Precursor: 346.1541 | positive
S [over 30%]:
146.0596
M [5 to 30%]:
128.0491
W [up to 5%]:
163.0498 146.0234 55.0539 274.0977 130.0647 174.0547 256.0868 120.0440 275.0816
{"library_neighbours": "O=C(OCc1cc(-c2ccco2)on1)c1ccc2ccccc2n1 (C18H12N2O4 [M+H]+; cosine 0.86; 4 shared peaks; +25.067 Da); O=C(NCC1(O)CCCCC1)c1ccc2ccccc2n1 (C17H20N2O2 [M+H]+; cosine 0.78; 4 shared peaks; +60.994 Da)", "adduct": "[M+H]+", "formula": "C21H19N3O2", "precursor_ion": "C21H20N3O2+", "fragments": "163.0498 C8H7N2O2+; 146.0596 C9H8NO+; 146.0234 C8H4NO2+; 128.0491 C9H6N+", "smiles": "CCC1COC(c2ccccc2NC(=O)c2ccc3ccccc3n2)=N1", "instrument": "Orbitrap ID-X", "collision_energy": "NCE 60%"}
